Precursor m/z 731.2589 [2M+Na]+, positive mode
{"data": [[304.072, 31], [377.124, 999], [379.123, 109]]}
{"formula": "C17H23ClN2O4", "instrument": "Bruker timsTOF Pro 2", "collision_energy": "stepped 20/40/60 eV", "ccs": "248.1"}
